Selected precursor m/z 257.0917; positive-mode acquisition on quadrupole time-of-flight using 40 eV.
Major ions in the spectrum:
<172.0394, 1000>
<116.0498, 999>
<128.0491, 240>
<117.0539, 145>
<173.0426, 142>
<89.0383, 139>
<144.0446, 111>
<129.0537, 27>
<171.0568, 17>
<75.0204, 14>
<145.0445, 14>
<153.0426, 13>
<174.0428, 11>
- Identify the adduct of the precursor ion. [M+H-NH3]+
- Which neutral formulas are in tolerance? C11H19ClF3NO (+0.9 ppm), C14H15N3O3 (-1.4 ppm), C9H16ClN7O (+1.8 ppm), C12H20NO4P (-7.4 ppm), C12H14F3N3O (+7.6 ppm); 22 CHNOPSFCl formulas within 10 ppm
- Top-ranked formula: C14H15N3O3
- Double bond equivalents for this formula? 9
- Functional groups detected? amide, benzene ring, pyridine
- Structure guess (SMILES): [nH]1c(=O)c(C(=O)NCCCC(N)=O)cc2ccccc12
